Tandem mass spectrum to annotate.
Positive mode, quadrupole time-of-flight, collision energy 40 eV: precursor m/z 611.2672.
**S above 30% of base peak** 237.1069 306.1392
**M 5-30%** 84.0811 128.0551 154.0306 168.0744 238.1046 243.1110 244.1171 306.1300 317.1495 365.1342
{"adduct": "[2M+H]+", "formula": "C14H19N5OS", "smiles": "CC(C)c1nc(C(=O)N2CCCC(n3cncn3)C2)cs1", "name": "1-[2-(propan-2-yl)-1,3-thiazole-4-carbonyl]-3-(1H-1,2,4-triazol-1-yl)piperidine"}
